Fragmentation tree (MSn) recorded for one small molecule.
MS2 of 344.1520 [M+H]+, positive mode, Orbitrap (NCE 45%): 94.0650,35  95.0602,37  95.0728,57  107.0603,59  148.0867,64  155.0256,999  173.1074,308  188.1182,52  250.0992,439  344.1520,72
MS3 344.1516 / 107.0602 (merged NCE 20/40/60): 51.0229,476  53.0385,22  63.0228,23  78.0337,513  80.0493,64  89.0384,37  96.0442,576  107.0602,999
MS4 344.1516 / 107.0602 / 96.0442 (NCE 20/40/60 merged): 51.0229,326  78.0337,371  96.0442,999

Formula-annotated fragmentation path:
C19H23ClN3O+, minus C13H16ClNO gives C6H7N2+
Composition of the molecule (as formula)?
C19H22ClN3O
Assigned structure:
COc1cccc(CN2CCC3CN(c4ccccn4)CC32)c1Cl
